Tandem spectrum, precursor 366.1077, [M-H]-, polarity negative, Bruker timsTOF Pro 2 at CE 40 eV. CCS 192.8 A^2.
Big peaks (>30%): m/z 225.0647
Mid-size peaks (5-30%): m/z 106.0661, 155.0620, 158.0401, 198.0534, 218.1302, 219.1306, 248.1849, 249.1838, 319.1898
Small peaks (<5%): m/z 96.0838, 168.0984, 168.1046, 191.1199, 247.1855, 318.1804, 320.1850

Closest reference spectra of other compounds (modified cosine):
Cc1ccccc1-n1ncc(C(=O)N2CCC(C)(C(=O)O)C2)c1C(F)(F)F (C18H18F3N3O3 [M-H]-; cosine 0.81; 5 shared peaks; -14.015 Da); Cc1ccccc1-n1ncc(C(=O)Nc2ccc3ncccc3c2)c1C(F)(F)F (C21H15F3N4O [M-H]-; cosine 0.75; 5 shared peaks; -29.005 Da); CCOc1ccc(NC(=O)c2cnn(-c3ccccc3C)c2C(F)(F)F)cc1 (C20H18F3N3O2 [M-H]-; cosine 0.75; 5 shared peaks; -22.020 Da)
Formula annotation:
C17H16F3N3O3
Precursor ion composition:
C17H15F3N3O3-
Anyone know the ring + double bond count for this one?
10
Candidate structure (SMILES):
Cc1ccccc1-n1ncc(C(=O)N2CCC(C(=O)O)C2)c1C(F)(F)F
